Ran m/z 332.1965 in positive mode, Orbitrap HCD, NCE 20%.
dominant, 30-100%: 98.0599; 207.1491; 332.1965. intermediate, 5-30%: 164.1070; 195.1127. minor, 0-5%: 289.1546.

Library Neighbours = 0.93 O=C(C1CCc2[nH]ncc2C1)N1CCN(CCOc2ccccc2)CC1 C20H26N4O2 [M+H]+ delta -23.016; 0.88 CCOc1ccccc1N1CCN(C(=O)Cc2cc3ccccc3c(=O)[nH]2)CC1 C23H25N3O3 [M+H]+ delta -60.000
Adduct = [M+H]+
Candidate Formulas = C18H25N3O3 (-1.1 ppm), C12H26N7O2P (+2.0 ppm), C11H22FN9O2 (+3.5 ppm); 14 CHNOPSFCl formulas within 5 ppm
Formula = C18H25N3O3
Smiles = c1(OCC)ccccc1N1CCN(C(=O)C2CCCC(=O)N2)CC1
